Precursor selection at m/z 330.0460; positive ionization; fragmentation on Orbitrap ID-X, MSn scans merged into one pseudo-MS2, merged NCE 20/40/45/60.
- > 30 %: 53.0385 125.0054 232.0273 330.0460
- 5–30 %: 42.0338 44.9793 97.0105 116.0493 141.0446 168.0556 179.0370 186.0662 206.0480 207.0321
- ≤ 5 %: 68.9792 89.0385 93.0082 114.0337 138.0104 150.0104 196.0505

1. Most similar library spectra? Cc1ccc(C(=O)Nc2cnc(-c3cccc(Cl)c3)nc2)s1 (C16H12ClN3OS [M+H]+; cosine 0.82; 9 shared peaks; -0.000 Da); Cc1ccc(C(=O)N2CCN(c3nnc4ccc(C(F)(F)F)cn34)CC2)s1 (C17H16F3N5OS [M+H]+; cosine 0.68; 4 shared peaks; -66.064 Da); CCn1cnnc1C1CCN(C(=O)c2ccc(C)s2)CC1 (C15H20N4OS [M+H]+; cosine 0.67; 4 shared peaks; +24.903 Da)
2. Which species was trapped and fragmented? [M+H]+
3. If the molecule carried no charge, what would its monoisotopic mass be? 329.0390
4. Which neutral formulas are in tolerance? C16H12ClN3OS (-0.7 ppm), C13H7N5O6 (-2.8 ppm), C18H13Cl2NO (+4.0 ppm), C7H12ClF4N3O5 (-4.4 ppm), C17H13ClNO2P (+4.5 ppm); 43 CHNOPSFCl formulas within 5 ppm
5. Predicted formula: C16H12ClN3OS
6. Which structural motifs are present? amide; benzene ring; thiophene; pyrimidine; aryl chloride
7. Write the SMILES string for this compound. Cc1ccsc1C(=O)Nc1cnc(-c2ccc(Cl)cc2)nc1
8. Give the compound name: N-[2-(4-chlorophenyl)pyrimidin-5-yl]-3-methylthiophene-2-carboxamide
